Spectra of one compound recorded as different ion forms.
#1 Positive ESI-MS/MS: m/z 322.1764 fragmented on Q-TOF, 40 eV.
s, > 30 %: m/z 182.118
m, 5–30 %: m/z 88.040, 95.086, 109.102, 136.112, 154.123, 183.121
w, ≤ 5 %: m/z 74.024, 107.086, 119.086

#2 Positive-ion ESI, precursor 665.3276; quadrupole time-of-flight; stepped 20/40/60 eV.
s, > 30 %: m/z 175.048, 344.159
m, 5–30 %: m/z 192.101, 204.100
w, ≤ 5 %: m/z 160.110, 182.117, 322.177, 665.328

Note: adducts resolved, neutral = 321.1691 from 322.1764 as [M+H]+; 321.1692 from 665.3276 as [2M+Na]+.
Question: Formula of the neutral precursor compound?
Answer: C16H23N3O4
Question: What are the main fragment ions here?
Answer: from the [2M+Na]+ precursor, 344.159 C16H23N3NaO4+; 204.100 C10H15NNaO2+; 192.101 C11H14NO2+; 175.048 C7H8N2NaO2+
Question: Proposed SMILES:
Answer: Cc1cc(NC(=O)CCN2C(C(=O)O)CC3CCCCC32)no1
